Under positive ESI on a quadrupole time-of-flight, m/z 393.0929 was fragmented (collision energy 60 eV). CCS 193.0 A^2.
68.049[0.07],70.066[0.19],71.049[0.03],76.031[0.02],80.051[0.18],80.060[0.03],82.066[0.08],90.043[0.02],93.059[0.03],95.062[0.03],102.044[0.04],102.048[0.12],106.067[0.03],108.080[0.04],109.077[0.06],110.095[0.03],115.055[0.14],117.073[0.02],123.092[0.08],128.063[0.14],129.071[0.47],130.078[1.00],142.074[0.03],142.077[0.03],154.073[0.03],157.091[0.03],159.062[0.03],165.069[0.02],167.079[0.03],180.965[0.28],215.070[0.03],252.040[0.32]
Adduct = [M+H]+
Formula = C17H21BrN4O2
Groups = carboxylic acid, tertiary amine, benzene ring, piperidine, aryl bromide
Smiles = O=C(O)Cn1cc(CCN2CCC(c3cccc(Br)c3)CC2)nn1
